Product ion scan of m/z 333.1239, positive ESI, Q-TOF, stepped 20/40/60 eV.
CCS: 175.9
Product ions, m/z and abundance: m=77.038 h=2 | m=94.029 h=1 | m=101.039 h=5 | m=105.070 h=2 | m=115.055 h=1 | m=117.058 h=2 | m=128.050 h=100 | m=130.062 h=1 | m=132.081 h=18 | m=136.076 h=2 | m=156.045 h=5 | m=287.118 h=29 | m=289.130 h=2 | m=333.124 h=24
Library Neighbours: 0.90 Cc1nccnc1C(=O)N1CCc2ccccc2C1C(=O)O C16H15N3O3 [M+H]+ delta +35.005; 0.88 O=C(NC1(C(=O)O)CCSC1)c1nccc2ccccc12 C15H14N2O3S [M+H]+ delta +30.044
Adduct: [M+H]+
Candidate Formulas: C20H16N2O3 (+1.6 ppm), C9H19ClF2N6O3 (-2.7 ppm), C18H21O4P (-3.4 ppm), C14H18F2N2O5 (-5.3 ppm), C9H22ClFN6O2S (-9.4 ppm); 73 CHNOPSFCl formulas within 10 ppm
Formula: C20H16N2O3
Fragments: 287.118 C19H15N2O+; 132.081 C9H10N+; 128.050 C9H6N+
Neutral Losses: CH2O2 (formic acid (or H2O + CO)) to 287.118
Rdbe: 14
Smiles: O=C(O)C1c2ccccc2CCN1C(=O)c1ccc2ccccc2n1
